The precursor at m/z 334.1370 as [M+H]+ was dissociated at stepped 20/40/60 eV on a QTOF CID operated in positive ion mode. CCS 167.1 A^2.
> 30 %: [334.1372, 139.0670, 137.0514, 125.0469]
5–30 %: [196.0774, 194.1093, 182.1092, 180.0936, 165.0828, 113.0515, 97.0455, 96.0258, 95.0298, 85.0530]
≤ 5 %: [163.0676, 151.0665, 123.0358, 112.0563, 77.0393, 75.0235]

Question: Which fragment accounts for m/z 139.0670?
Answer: C7H8FN2+
Question: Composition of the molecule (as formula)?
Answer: C17H17F2N3O2
Question: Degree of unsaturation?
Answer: 10
Question: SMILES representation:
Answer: O=C(COc1ccc(F)cc1)N1CCN(c2ncccc2F)CC1
